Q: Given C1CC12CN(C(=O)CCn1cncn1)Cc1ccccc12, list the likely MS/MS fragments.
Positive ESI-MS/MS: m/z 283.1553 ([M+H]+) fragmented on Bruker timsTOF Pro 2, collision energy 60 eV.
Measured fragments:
91.055 | 0.03 / 115.055 | 0.11 / 127.055 | 0.17 / 128.062 | 1.00 / 141.070 | 0.05 / 142.077 | 0.03 / 143.086 | 0.02
